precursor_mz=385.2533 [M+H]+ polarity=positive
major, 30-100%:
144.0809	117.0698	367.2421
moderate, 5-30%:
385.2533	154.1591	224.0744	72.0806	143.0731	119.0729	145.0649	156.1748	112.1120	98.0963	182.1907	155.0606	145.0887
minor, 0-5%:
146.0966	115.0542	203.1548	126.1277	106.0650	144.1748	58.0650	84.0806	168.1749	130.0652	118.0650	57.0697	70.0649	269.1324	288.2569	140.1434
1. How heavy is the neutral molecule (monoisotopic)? 384.2447
2. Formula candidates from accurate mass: C15H31F3N6O2 (-0.1 ppm), C17H35ClF2N4O (-1.9 ppm), C16H36N2O8 (-3.0 ppm), C20H36N2O3S (+3.5 ppm), C20H36F4S (-3.5 ppm); 21 CHNOPSFCl formulas within 5 ppm
3. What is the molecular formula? C20H36N2O3S
4. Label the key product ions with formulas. 367.2421 C20H35N2O2S+; 224.0744 C11H14NO2S+; 154.1591 C10H20N+; 144.0809 C10H10N+; 143.0731 C10H9N+; 119.0729 C8H9N+; 117.0698 C9H9+; 72.0806 C4H10N+
5. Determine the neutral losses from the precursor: H2O (water) to 367.2421
6. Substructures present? alcohol; tertiary amine; aniline nitrogen; sulfonamide; benzene ring
7. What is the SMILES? CCCCCCCN(CC)CCCC(O)c1ccc(NS(C)(=O)=O)cc1
8. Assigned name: Ibutilide
9. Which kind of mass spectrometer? Orbitrap ID-X
10. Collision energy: NCE 20/30/60 merged
